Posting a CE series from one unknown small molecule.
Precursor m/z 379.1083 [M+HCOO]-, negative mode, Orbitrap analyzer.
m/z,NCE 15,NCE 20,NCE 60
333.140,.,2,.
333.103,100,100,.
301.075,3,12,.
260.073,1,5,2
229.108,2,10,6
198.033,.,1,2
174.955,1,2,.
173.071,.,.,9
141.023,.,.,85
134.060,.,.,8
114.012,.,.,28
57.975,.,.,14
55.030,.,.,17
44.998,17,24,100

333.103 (C15H17N4O3S-) dominates at low energy and 44.998 (CHO2-) at high energy.
Annotate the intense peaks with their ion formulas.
333.103 C15H17N4O3S-; 301.075 C14H13N4O2S-; 44.998 CHO2-
Formula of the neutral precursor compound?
C15H18N4O3S
Putative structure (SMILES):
COC(=O)CSc1nnc(CNC(=O)c2cccc(C)c2)n1C
